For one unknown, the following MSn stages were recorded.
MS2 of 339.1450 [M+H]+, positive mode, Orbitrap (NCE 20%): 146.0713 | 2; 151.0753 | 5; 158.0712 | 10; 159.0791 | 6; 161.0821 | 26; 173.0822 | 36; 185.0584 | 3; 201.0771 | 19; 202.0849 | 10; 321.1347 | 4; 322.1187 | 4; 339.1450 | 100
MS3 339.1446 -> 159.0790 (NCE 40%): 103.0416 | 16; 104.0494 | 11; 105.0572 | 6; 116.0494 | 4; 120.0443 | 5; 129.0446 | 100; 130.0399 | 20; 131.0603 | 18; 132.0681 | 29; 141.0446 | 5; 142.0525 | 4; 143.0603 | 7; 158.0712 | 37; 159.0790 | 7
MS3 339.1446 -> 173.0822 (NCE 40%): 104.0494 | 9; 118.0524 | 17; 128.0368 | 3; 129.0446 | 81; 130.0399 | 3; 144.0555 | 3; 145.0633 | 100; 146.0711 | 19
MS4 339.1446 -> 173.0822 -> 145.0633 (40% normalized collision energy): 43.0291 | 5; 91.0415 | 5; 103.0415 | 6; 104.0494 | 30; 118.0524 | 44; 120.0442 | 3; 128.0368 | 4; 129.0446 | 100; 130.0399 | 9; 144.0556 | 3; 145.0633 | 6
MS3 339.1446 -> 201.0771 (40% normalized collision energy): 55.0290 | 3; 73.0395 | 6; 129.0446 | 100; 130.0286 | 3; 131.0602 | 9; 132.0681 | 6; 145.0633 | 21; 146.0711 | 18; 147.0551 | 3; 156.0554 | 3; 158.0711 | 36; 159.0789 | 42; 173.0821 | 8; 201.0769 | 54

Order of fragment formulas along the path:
C18H19N4O3+ -(C9H10NO3)-> C9H9N3+
C18H19N4O3+ -(C9H10O3)-> C9H9N4+ -(CH2N)-> C8H7N3+
C18H19N4O3+ -(C8H10O2)-> C10H9N4O+
What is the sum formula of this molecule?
C18H18N4O3
Inferred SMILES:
CCOc1ccccc1OCC(=O)NN=C1N=C(N)c2ccccc21
